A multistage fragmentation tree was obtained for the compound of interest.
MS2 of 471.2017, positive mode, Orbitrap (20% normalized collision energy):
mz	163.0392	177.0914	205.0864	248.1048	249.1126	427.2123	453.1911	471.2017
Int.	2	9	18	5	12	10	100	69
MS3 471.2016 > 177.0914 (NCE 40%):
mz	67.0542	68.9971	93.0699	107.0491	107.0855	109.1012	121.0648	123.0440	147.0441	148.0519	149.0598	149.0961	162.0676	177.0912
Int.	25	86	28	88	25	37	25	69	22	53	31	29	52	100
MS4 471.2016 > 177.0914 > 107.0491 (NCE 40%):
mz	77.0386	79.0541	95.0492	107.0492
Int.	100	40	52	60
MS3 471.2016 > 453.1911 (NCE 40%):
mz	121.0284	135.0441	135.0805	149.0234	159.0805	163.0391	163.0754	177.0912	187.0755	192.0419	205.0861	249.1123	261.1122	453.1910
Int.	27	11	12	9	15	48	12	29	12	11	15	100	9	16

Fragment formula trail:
C26H31O8+ -(C15H18O6)-> C11H13O2+
C26H31O8+ -(H2O)-> C26H29O7+
ADDUCT: [M+H]+
FORMULA: C26H30O8
CLASS: Isocoumarins and derivatives
SMILES: CCCCCc1cc2cc(O)cc(Oc3c(O)cc(O)c(C(=O)O)c3CCCCC)c2c(=O)o1
